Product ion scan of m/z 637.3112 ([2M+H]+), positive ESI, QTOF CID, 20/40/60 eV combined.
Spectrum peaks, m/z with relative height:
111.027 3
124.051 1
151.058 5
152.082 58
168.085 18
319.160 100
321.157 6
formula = C16H22N4OS
name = 4-ethyl-N-(3-ethyl-1-methyl-1H-pyrazol-4-yl)-4H,5H,6H,7H-thieno[3,2-c]pyridine-5-carboxamide
smiles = CCc1nn(C)cc1NC(=O)N1CCc2sccc2C1CC
